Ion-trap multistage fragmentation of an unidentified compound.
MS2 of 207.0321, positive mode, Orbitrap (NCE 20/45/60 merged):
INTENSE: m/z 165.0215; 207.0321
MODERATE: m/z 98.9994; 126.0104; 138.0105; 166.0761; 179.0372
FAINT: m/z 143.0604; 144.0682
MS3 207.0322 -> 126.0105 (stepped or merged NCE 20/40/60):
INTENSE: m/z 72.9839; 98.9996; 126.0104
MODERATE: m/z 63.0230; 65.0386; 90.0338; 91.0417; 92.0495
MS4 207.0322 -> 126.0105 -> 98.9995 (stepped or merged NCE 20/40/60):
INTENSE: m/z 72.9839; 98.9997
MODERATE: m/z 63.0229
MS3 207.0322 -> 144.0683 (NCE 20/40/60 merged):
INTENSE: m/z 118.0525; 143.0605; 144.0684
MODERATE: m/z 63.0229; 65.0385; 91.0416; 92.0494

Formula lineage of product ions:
C10H8ClN2O+ -(CClO)-> C9H8N2+
Ionization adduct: [M+H-H2O]+
What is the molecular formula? C10H9ClN2O2
Annotation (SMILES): [nH]1c(CCC(=O)O)nc2c(Cl)cccc12
